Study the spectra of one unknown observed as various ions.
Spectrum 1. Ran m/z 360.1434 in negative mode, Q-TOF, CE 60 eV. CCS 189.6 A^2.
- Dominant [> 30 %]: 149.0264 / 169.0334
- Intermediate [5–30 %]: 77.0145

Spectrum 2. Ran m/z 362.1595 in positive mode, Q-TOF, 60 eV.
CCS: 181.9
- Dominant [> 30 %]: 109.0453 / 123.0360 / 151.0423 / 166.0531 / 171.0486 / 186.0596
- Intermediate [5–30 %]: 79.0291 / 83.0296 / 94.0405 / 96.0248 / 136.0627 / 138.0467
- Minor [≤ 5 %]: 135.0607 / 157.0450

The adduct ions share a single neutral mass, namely 361.1507 from 360.1434 as [M-H]-, 361.1522 from 362.1595 as [M+H]+.
Q: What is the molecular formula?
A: C18H18F3N5
Q: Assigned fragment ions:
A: from the [M+H]+ precursor, 186.0596 C6H6F2N5+, 171.0486 C6H5F2N4+, 166.0531 C6H5FN5+, 151.0423 C6H4FN4+, 109.0453 C7H6F+
Q: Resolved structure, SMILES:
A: Fc1ccc(C2(CNc3ccc4nnc(C(F)F)n4n3)CCCC2)cc1
Q: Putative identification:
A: 3-(difluoromethyl)-N-{[1-(4-fluorophenyl)cyclopentyl]methyl}-[1,2,4]triazolo[4,3-b]pyridazin-6-amine
